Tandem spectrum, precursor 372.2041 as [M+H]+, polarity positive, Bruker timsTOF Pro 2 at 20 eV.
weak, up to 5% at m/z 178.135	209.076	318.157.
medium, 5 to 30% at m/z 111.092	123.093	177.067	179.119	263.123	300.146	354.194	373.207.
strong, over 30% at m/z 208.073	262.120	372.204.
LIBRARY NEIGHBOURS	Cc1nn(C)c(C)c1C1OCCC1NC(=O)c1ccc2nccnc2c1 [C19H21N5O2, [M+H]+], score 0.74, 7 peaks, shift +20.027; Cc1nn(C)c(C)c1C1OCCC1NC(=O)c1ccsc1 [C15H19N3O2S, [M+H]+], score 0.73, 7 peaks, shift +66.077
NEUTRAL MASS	371.1957
CANDIDATE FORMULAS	C19H25N5O3 (+2.9 ppm), C13H27F2N5O5 (-3.2 ppm), C18H29NO7 (+6.5 ppm); 49 CHNOPSFCl formulas within 10 ppm
FORMULA	C19H25N5O3
FRAGMENTS	262.120 C13H16N3O3+; 208.073 C9H10N3O3+; 123.093 C7H11N2+
SMILES	Cc1nn(C)c(C)c1C1OCCC1NC(=O)c1cnc(OCC2CC2)cn1
